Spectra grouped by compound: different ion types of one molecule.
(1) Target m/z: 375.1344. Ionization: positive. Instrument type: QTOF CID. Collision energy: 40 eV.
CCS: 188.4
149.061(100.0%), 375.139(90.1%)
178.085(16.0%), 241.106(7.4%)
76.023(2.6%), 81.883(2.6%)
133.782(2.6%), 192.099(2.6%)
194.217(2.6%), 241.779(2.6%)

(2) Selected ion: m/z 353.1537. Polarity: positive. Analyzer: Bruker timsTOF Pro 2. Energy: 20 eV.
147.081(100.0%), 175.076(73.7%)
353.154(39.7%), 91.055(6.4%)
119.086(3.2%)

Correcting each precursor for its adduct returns 352.1452 from 375.1344 as [M+Na]+; 352.1464 from 353.1537 as [M+H]+.
Question: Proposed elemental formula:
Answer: C17H24N2O4S
Question: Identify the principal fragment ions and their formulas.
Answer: from the [M+Na]+ precursor, 149.061 C9H9O2+
Question: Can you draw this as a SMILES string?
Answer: COc1ccccc1C1(C(=O)NC2CCN(S(C)(=O)=O)CC2)CC1
